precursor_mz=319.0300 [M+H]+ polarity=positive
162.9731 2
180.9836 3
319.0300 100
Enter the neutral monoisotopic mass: 318.0230
Possible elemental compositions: C15H11ClN2O2S (-0.8 ppm), C11H14Cl2F2O4 (-3.1 ppm), C16H3F5N2 (+3.4 ppm), C11H12FN2O4PS (-3.8 ppm), C16H6N4O2S (+5.0 ppm); 45 CHNOPSFCl formulas within 5 ppm
State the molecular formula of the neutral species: C15H11ClN2O2S
Suggested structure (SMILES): O=C(NCc1ccnc(-c2ccco2)c1)c1ccc(Cl)s1
MS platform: Orbitrap ID-X
Collision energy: NCE 20
